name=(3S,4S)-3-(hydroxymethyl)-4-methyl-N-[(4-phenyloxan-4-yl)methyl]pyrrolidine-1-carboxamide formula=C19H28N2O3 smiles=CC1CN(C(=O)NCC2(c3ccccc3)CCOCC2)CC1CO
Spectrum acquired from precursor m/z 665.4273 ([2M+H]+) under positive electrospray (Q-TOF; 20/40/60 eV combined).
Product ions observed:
<mz_values>333.2180 142.0867 116.1072</mz_values>
<intensity_values>1.00 0.15 0.10</intensity_values>
CCS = 259.6
